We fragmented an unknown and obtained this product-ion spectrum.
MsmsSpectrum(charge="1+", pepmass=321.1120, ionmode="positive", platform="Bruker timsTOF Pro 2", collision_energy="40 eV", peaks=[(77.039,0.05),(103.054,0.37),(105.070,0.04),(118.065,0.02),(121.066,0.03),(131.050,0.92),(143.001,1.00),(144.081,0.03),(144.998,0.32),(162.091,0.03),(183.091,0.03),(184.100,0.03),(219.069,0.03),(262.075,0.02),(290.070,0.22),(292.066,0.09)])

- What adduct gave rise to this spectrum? [M+H]+
- Neutral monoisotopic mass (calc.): 320.1040
- Which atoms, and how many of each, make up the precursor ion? C15H18ClN4O2+
- Which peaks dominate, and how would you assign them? 290.070 C14H13ClN3O2+; 143.001 C5H4ClN2O+; 131.050 C9H7O+; 103.054 C8H7+; 77.039 C6H5+
- Ion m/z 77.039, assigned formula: C6H5+
- Neutral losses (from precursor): CH5N (methylamine) to 290.070
- Can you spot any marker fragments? 77.039 = phenyl
- Provide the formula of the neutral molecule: C15H17ClN4O2
- How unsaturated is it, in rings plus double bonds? 9
- Contained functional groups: amide; benzene ring; pyrazole; aryl chloride
- Identify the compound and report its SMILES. CNC(=O)c1cccc(CCNC(=O)c2nn(C)cc2Cl)c1
- Compound: 4-chloro-1-methyl-N-{2-[3-(methylcarbamoyl)phenyl]ethyl}-1H-pyrazole-3-carboxamide
